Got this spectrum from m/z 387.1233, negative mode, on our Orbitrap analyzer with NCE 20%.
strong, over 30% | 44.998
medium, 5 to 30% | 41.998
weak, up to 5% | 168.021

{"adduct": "[M+HCOO]-", "neutral_mass": "342.1247", "candidate_formulas": "C13H16F2N6O3 (-0.3 ppm), C18H19ClN4O (+1.0 ppm), C14H20FN4O3P (-1.8 ppm); 40 CHNOPSFCl formulas within 5 ppm", "formula": "C18H19ClN4O", "precursor_ion": "C19H20ClN4O3-", "fragments": "168.021 C9H2N3O-, 41.998 CNO-", "diagnostic_ions": "41.998 = cyanate", "smiles": "CCn1c(CCNC(=O)Cc2ccc(Cl)cc2)nc2cccnc21", "name": "2-(4-CHLOROPHENYL)-N-(2-{3-ETHYL-3H-IMIDAZO[4,5-B]PYRIDIN-2-YL}ETHYL)ACETAMIDE"}
